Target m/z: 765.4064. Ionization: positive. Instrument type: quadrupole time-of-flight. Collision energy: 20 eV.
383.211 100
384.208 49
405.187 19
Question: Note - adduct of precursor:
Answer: [2M+H]+
Question: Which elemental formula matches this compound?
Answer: C21H26N4O3
Question: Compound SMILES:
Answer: CN1CCN(C(=O)Cc2cccc(NC(=O)c3coc(C4CCC4)n3)c2)CC1
Question: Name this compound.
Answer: 2-cyclobutyl-N-{3-[2-(4-methylpiperazin-1-yl)-2-oxoethyl]phenyl}-1,3-oxazole-4-carboxamide
